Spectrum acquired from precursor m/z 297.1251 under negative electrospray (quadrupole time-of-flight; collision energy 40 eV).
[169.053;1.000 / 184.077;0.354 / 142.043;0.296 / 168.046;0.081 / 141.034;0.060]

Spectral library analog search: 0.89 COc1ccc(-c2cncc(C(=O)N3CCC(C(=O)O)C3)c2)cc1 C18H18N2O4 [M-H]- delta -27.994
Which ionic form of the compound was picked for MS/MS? [M-H]-
What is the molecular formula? C17H18N2O3
Molecular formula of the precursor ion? C17H17N2O3-
Assign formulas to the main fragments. 184.077 C12H10NO-, 169.053 C11H7NO-, 168.046 C11H6NO-
Tentative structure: c1cc(-c2cncc(C(=O)NC3CCOC3)c2)ccc1OC
